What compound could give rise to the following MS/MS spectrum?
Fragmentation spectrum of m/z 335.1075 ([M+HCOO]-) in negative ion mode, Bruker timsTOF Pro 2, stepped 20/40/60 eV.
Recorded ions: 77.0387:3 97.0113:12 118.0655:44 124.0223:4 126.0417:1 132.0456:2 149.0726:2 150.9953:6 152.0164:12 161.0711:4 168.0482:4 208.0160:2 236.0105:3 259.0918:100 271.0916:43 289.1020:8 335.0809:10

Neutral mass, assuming [M+HCOO]-: 335.1075 - 44.9982 = 290.1093 Da.
Elemental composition C15H18N2O2S (+1.4 ppm, RDBE 8), picked from 38 formulas within 10 ppm.
Breaking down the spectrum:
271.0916 C15H15N2OS-, loss of CH4O3
259.0918 C14H15N2OS-, loss of C2H4O3
152.0164 C7H6NOS-, loss of C9H13NO3
118.0655 C8H8N-, loss of C8H11NO4S
97.0113 C5H5S-, loss of C11H14N2O4
The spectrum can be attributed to 1-[(1S)-2-hydroxy-1-phenylethyl]-3-[(3-methylthiophen-2-yl)methyl]urea, C15H18N2O2S, Cc1ccsc1CNC(=O)NC(CO)c1ccccc1.
